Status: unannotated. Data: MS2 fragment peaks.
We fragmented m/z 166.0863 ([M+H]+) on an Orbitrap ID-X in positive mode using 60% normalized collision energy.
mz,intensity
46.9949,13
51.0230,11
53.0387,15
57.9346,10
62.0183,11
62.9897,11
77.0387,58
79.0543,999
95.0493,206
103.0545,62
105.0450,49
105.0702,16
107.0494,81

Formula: C9H11NO2
Smiles: c1cccc(C(N)CC(=O)O)c1
